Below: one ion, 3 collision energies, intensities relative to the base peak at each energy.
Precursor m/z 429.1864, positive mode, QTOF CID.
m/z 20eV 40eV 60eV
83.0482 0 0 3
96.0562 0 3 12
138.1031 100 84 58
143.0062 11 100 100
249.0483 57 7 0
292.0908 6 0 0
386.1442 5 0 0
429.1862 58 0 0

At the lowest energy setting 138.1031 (C7H12N3+) is the base peak; at the highest, 143.0062 (C7H5ClF+) is.
How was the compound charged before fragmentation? [M+H]+. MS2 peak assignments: 249.0483 C14H11ClFO+; 143.0062 C7H5ClF+; 138.1031 C7H12N3+; 96.0562 C4H6N3+. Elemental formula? C23H26ClFN4O. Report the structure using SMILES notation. c1(COc2ccc(CNC(C)c3nnc4n3CCCCC4)cc2)c(F)cccc1Cl.
